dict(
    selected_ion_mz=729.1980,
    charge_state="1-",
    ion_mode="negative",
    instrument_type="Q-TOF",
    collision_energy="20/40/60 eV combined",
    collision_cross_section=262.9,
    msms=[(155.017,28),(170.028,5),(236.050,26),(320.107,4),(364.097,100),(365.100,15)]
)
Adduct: [2M-H]-
Formula: C16H19N3O5S
Fragments: 364.097 C16H18N3O5S-, 320.107 C15H18N3O3S-, 236.050 C10H10N3O2S-, 170.028 C7H8NO2S-, 155.017 C7H7O2S-
Groups: carboxylic acid; sulfonamide; benzene ring; pyrazole
Smiles: Cc1cc(S(=O)(=O)Nc2ccn(C3CCOCC3)n2)ccc1C(=O)O
